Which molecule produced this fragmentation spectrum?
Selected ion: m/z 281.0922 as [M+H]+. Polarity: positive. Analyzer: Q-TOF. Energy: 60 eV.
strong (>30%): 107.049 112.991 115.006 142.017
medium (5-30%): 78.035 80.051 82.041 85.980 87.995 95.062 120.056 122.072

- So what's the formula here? C11H13ClN6O
- 2D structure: Clc1cnc(NCC2CCOC2c2ncn[nH]2)nc1
